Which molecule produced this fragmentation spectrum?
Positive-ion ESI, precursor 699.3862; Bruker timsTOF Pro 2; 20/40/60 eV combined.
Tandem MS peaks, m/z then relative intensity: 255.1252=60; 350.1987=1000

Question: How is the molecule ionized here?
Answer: [2M+H]+
Question: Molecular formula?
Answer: C20H23N5O
Question: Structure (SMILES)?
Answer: Cc1ccn(C)c1C(=O)Nc1ccc(-c2nnc3n2CCCCC3)cc1
Question: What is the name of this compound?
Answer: 1,3-dimethyl-N-(4-{5H,6H,7H,8H,9H-[1,2,4]triazolo[4,3-a]azepin-3-yl}phenyl)-1H-pyrrole-2-carboxamide
